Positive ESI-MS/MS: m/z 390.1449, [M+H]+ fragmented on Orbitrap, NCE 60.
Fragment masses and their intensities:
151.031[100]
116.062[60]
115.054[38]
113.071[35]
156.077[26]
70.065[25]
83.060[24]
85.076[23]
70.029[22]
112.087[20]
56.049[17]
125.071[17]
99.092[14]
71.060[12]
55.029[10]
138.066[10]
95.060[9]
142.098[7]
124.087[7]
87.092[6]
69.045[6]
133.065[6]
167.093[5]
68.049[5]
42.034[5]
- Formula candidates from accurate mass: C18H23F3NO3P (+2.2 ppm), C17H20ClN7O2 (+2.4 ppm), C15H16FN9O3 (+4.1 ppm); 60 CHNOPSFCl formulas within 5 ppm
- Candidate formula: C17H20ClN7O2
- Molecular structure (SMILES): O=C(Cn1cnnn1)N1CCN(C(=O)NC2CCc3c(Cl)cccc32)CC1
